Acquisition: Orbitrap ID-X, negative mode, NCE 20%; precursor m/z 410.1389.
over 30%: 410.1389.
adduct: [M-H]-
formula: C21H22ClN5O2
